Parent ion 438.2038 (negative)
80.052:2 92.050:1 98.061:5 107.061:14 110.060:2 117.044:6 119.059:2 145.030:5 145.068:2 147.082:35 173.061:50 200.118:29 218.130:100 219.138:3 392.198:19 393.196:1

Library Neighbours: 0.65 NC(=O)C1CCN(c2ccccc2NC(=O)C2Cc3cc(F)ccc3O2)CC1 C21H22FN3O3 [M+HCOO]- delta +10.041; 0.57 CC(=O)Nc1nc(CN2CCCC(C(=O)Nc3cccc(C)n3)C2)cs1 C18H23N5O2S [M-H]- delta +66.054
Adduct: [M+HCOO]-
Candidate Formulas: C23H27N3O3 (+0.9 ppm), C14H32N7O2PS (-5.0 ppm), C18H33FNO5P (-6.2 ppm); 61 CHNOPSFCl formulas within 10 ppm
Formula: C23H27N3O3
Fragments: 218.130 C12H16N3O-, 173.061 C11H9O2-, 147.082 C10H11O-
Smiles: NC(=O)C1CCN(c2ccccc2NC(=O)CC2CCOc3ccccc32)CC1
Instrument: Bruker timsTOF Pro 2
Collision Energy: 40 eV
Ccs: 204.3
